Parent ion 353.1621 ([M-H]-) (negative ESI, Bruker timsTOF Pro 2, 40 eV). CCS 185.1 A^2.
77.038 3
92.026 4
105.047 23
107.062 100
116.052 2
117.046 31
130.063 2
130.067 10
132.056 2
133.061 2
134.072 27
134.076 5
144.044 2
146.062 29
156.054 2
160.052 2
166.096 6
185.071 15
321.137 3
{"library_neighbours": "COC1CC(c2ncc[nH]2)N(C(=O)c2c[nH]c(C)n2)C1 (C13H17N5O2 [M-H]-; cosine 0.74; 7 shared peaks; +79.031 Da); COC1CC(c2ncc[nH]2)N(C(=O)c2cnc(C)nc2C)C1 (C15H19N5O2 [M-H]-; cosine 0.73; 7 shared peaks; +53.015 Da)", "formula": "C19H22N4O3", "fragments": "146.062 C9H8NO-; 134.072 C7H8N3-; 117.046 C7H5N2-; 107.062 C6H7N2-; 105.047 C6H5N2-", "smiles": "COC1CC(c2ncc[nH]2)N(C(=O)CN2C(=O)CCc3ccccc32)C1", "name": "1-{2-[(2S,4R)-2-(1H-imidazol-2-yl)-4-methoxypyrrolidin-1-yl]-2-oxoethyl}-1,2,3,4-tetrahydroquinolin-2-one"}
